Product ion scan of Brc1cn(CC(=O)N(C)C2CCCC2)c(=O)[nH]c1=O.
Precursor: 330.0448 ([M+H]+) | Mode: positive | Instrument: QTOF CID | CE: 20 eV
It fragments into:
100.113/100
159.940/3
202.946/33
230.940/93
261.982/24
330.044/18
CCS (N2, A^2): 167.7
